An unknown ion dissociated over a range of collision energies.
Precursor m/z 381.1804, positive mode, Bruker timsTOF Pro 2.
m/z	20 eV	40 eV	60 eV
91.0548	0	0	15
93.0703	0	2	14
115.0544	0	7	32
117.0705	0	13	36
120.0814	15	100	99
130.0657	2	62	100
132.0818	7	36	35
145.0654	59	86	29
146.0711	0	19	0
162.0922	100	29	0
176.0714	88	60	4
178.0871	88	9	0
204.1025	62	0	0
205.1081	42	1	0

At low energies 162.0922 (C10H12NO+) dominates the spectrum; 130.0657 (C9H8N+) does so at high energies.
Note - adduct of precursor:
[M+H]+
Key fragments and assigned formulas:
204.1025 C12H14NO2+, 178.0871 C10H12NO2+, 176.0714 C10H10NO2+, 162.0922 C10H12NO+, 145.0654 C10H9O+, 132.0818 C9H10N+, 130.0657 C9H8N+, 120.0814 C8H10N+
Which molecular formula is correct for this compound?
C22H24N2O4
Structure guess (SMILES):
C(CC(=O)N1Cc2ccccc2CC1C(=O)O)(NC(C)=O)c1ccc(C)cc1
